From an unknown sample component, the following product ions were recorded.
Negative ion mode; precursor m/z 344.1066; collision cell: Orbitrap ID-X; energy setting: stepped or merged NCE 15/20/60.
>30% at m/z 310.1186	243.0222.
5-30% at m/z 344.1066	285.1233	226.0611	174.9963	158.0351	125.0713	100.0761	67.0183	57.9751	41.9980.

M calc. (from [M-H]-): 344.1066 + 1.0073 = 345.1139 Da
Of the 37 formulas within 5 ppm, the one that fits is C17H19N3O3S (-2.4 ppm, RDBE 10).
Proposed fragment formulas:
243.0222 C12H7N2O2S-, loss of C5H11NO
174.9963 C8H3N2OS-, loss of C9H15NO2
100.0761 C5H10NO-, loss of C12H8N2O2S
67.0183 C4H3O-, loss of C13H15N3O2S
57.9751 CNS-, loss of C16H18N2O3
41.9980 CNO-, loss of C16H18N2O2S; cyanate
Substructure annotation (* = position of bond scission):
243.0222 *C(=S)Nc1cccc(NC(=O)c2ccco2)c1
100.0761 *NC(=O)CCCC
67.0183 *c1ccco1
Matched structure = N-(3-{[(pentanoylamino)carbothioyl]amino}phenyl)-2-furamide, C17H19N3O3S, CCCCC(=O)NC(=S)Nc1cccc(NC(=O)c2ccco2)c1
